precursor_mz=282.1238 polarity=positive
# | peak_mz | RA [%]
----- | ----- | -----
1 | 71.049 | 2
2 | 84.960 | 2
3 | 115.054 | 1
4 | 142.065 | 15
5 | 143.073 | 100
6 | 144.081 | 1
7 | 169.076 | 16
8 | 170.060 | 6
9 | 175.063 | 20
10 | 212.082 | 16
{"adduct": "[M+H]+", "formula": "C16H15N3O2", "precursor_ion": "C16H16N3O2+", "smiles": "Cc1ccnc2ccc(-c3nc(C4CCCO4)no3)cc12", "name": "4-methyl-6-[3-(oxolan-2-yl)-1,2,4-oxadiazol-5-yl]quinoline", "instrument": "Orbitrap ID-X", "collision_energy": "NCE 60"}
